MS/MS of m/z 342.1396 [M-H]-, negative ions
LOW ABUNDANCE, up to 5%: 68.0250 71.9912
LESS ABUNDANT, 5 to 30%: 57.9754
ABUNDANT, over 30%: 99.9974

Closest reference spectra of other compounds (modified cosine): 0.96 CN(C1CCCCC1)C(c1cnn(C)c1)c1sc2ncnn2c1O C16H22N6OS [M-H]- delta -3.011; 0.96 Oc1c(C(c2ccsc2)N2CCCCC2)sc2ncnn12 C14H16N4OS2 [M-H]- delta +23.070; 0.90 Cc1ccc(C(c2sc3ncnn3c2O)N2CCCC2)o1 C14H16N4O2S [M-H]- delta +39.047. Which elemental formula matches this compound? C17H21N5OS. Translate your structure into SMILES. CCN1CCN(C(c2ccccc2)c2sc3ncnn3c2O)CC1. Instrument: Orbitrap ID-X. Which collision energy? NCE 60.
